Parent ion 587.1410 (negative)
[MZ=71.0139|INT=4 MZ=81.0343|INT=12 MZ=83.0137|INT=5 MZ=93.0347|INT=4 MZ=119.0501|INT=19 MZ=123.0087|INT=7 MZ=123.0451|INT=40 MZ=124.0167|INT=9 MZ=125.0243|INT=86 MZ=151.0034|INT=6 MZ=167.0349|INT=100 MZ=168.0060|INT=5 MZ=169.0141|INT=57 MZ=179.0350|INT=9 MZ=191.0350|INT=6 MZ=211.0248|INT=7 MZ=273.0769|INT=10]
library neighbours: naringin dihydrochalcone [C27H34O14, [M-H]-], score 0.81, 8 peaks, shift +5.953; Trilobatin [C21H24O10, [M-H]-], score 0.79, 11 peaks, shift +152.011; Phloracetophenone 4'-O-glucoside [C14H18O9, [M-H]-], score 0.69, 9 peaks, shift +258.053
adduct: [M-H]-
formula: C28H28O14
precursor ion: C28H27O14-
diagnostic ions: 169.0141 = gallate
rdbe: 15
class: Flavonoids / Flavonoid glycosides
smiles: O=C(OCC1OC(Oc2cc(O)c(C(=O)CCc3ccc(O)cc3)c(O)c2)C(O)C(O)C1O)c1cc(O)c(O)c(O)c1
instrument: Orbitrap ID-X
collision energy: NCE 60%
